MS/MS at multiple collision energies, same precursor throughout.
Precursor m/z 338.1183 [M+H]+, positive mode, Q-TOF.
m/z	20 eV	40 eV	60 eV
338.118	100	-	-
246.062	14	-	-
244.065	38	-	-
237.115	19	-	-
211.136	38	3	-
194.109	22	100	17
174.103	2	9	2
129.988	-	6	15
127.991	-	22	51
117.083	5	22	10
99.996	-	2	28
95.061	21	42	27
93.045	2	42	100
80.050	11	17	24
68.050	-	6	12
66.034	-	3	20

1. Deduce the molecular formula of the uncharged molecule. C15H17ClFN5O
2. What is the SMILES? O=C(NCC1CC(F)CN1Cc1cncnc1)c1cc(Cl)c[nH]1
3. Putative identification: 4-chloro-N-{[(2S,4S)-4-fluoro-1-[(pyrimidin-5-yl)methyl]pyrrolidin-2-yl]methyl}-1H-pyrrole-2-carboxamide
